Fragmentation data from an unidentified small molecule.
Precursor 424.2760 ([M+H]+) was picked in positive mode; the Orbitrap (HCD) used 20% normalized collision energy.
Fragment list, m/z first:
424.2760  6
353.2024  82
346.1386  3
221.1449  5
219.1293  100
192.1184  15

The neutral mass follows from [M+H]+ as 424.2760 - 1.0073 = 423.2687 Da.
We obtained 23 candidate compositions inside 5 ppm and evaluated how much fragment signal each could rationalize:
C20H42ClN3O2S +0.2 ppm, 99%
C26H34FN3O +0.3 ppm, 99%
C23H35F2N3O2 -2.4 ppm, 59%
C19H31F2N9 +4.0 ppm, 59%
Candidate C26H34FN3O preferred (+0.3 ppm, RDBE 11); candidates such as C20H42ClN3O2S achieve the same coverage only with more heteroatom kinds.
Which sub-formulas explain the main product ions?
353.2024 C22H26FN2O+, loss of pyrrolidine (C4H9N)
221.1449 C13H18FN2+, loss of C13H17NO
219.1293 C13H16FN2+, loss of C13H19NO
192.1184 C12H15FN+, loss of C14H20N2O
Fragmentation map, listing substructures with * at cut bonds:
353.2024 *C(CN1CCN(CC(C)C(=O)c2ccccc2)CC1)c1ccc(F)cc1
192.1184 *CC(c1ccc(F)cc1)N1CCCC1
Spectrum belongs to 3-{4-[2-(4-fluorophenyl)-2-(1-pyrrolidinyl)ethyl]-1-piperazinyl}-2-methyl-1-phenyl-1-propanone (C26H34FN3O); structure given as CC(CN1CCN(CC(c2ccc(F)cc2)N2CCCC2)CC1)C(=O)c1ccccc1.
